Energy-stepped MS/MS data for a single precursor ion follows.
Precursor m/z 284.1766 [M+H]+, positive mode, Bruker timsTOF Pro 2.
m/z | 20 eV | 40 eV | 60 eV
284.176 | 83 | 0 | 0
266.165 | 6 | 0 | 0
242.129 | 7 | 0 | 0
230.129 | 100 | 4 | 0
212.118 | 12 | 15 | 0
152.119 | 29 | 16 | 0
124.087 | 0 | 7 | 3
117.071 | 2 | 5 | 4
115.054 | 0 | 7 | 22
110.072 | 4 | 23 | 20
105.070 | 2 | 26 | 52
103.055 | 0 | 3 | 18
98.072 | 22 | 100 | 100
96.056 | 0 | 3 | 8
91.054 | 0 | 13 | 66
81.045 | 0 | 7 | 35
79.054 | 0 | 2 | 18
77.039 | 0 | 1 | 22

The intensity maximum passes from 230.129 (C13H16N3O+) at low energy to 98.072 (C4H8N3+) at high energy.
Question: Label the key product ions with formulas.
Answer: 230.129 C13H16N3O+, 212.118 C13H14N3+, 152.119 C8H14N3+, 115.054 C9H7+, 110.072 C5H8N3+, 105.070 C8H9+, 103.055 C8H7+, 98.072 C4H8N3+
Question: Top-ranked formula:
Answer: C17H21N3O
Question: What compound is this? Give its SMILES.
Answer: c1nn(CC2CC2)c(NC(=O)CCc2ccccc2)c1C
